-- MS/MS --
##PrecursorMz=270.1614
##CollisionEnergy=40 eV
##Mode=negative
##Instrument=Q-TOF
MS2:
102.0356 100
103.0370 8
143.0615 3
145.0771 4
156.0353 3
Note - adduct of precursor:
[M-H]-
Q: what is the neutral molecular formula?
C16H21N3O
Precursor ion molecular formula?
C16H20N3O-
Best-matching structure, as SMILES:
C=CCC(CC)NC(=O)NC(C)c1cccc(C#N)c1
Record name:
1-[1-(3-cyanophenyl)ethyl]-3-(hex-5-en-3-yl)urea
